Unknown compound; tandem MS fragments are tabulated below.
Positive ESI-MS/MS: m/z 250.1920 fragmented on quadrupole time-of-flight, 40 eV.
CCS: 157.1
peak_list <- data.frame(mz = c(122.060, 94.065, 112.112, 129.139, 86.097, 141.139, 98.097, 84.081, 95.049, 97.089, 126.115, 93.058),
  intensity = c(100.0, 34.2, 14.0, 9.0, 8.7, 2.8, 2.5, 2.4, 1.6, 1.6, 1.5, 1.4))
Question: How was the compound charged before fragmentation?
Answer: [M+H]+
Question: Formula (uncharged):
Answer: C14H23N3O
Question: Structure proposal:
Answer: c1cc(O)c(CN2CCN(C)CC2(C)C)nc1C
Question: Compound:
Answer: 6-methyl-2-[(2,2,4-trimethylpiperazin-1-yl)methyl]pyridin-3-ol
